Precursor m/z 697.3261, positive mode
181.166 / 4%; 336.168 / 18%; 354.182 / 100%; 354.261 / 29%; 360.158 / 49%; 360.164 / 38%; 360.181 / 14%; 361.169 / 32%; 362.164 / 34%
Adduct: [2M+Na]+
Neutral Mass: 337.1678
Formula: C21H23NO3
Fragments: 360.158 C21H23NNaO3+
Instrument: Bruker timsTOF Pro 2
Collision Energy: 20 eV
Ccs: 257.6
